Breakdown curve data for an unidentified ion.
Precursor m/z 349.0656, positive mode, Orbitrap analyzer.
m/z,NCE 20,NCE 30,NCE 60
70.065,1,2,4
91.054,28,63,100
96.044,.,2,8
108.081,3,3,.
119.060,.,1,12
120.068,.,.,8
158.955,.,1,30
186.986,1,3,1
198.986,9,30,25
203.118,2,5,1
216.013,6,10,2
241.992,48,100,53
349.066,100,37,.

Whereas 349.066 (C15H18BrN4O+) is the most intense fragment under gentle conditions, 91.054 (C7H7+) prevails under harsh ones.
Ion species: [M+H]+
Which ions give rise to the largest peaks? 241.992 C8H9BrN3O+, 198.986 C7H8BrN2+, 158.955 C4H4BrN2+, 119.060 C7H7N2+, 91.054 C7H7+
Which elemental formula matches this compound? C15H17BrN4O
Which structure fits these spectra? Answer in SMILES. O=C(NCc1ccccc1)N1CC(Cn2cc(Br)cn2)C1
